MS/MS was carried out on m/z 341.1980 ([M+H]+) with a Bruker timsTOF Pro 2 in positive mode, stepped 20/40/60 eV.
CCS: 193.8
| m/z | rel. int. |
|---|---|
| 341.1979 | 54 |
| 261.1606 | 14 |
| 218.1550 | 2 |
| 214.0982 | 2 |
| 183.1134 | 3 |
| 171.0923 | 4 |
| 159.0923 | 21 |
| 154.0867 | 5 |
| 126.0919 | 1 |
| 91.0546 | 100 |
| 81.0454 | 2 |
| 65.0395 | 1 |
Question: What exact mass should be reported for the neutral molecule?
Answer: 340.1899
Question: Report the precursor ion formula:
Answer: C19H25N4O2+
Question: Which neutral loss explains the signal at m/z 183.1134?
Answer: C10H10N2
Question: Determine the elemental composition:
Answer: C19H24N4O2
Question: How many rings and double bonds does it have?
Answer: 10
Question: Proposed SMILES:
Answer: C(=O)(NCc1cnn(Cc2ccccc2)c1)N1CC2(CCOCC2)C1
